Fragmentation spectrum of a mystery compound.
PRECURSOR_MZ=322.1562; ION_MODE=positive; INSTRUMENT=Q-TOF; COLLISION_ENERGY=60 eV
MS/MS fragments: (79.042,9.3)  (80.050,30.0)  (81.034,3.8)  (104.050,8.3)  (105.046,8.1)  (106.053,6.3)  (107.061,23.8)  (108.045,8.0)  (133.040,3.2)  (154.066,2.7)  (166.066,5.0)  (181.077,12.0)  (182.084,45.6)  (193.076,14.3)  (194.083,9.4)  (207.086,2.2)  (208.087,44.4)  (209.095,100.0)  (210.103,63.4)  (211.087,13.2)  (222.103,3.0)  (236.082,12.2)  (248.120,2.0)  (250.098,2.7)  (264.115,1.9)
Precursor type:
[M+H]+
Uncharged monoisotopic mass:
321.1477
PRECURSOR_FORMULA:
C19H20N3O2+
Product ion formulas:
210.103 C13H12N3+; 208.087 C13H10N3+; 80.050 C5H6N+
Formula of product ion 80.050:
C5H6N+
Neutral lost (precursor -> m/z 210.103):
C6H8O2
Which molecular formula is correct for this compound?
C19H19N3O2
Ring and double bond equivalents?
12
Structural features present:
amide, benzene ring, imidazole
Inferred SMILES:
O=C(Nc1ccc2[nH]c(-c3ccccc3)nc2c1)C1CCOCC1
